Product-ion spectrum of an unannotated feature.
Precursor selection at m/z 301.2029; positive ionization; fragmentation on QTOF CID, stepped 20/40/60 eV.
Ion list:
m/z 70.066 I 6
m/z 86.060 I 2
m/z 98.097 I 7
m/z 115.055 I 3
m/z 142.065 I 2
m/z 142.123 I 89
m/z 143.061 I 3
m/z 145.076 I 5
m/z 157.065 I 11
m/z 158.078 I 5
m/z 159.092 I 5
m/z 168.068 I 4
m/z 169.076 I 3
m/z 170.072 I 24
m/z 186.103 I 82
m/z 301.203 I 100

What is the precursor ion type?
[M+H]+
Assign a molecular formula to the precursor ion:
C17H25N4O+
Which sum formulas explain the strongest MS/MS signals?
186.103 C11H12N3+; 170.072 C10H8N3+; 142.123 C8H16NO+; 98.097 C6H12N+; 70.066 C4H8N+
Seeing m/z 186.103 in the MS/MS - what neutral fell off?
C6H13NO
Formula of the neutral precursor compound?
C17H24N4O
Structural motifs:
tertiary amine; aniline nitrogen; benzene ring; morpholine; pyrimidine
What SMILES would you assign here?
Cc1cccc2ncnc(NCCN3CCOC(C)(C)C3)c12
